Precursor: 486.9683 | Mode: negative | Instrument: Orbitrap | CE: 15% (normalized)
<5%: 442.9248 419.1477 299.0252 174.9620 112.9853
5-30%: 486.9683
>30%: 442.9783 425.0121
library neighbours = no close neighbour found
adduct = [M-H]-
neutral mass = 487.9767
formula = C19H15Cl3N2O5S
fragments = 442.9783 C18H14Cl3N2O3S-, 174.9620 C6H4ClO2S-
neutral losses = CO2 (carbon dioxide) to 442.9783
groups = carboxylic acid, aniline nitrogen, sulfonamide, benzene ring, piperazine, furan, aryl chloride
smiles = O=C(O)c1cc2c(Cl)c(N3CCN(S(=O)(=O)c4c(Cl)cccc4Cl)CC3)ccc2o1
name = Vonafexor
